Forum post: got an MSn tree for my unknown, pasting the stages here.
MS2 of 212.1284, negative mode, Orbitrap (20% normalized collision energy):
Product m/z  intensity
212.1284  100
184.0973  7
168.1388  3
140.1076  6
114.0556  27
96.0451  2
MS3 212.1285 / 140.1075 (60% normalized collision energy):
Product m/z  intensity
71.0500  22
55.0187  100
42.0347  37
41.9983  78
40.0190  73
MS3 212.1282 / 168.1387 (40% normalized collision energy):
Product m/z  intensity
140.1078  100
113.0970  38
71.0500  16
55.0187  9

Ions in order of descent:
C11H18NO3-, minus C3H4O2 gives C8H14NO-
C11H18NO3-, minus CO2 gives C10H18NO-
Question: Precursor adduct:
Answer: [M-H]-
Question: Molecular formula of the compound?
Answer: C11H19NO3
Question: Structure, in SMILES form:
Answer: CC(C)C(C)C(=O)NC1(C(=O)O)CCC1
